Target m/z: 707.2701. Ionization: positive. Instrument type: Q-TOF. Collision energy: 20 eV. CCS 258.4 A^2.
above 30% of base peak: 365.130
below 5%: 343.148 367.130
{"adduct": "[2M+Na]+", "formula": "C19H22N2O2S"}
